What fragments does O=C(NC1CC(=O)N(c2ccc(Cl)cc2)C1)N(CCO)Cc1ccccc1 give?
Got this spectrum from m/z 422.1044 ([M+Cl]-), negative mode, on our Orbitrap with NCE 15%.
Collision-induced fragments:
High, > 30 % at m/z 192.0212	386.1269	422.1034.
Mid, 5–30 % at m/z 193.0973.
Low, ≤ 5 % at m/z 271.0040.
